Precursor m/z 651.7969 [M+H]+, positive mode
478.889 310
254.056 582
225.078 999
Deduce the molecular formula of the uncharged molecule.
C15H12I3NO4
Precursor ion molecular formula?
C15H13I3NO4+
Which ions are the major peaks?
478.889 C14H11I2NO2+
Classification:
Organic acids and derivatives > Carboxylic acids and derivatives > Amino acids, peptides, and analogues
Natural-product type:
Amino acids and Peptides / Small peptides
Name:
liothyronine
Structure, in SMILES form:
Ic1cc(CC(N)C(=O)O)cc(I)c1Oc1ccc(O)c(I)c1
Reported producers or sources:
Homo sapiens
Instrument:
Orbitrap ID-X
Collision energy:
30% (normalized)
